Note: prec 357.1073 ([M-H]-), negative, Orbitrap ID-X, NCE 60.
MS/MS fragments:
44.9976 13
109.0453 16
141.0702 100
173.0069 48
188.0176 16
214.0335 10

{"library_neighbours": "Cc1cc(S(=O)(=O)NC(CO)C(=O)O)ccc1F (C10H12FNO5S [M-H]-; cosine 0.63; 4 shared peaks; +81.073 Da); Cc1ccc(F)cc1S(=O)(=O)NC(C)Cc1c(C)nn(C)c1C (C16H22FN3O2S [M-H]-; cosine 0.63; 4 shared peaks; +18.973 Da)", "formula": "C22H18N2OS", "rdbe": "15", "smiles": "O=C(Cc1cccc2ccccc12)NCc1cncc(-c2ccsc2)c1"}
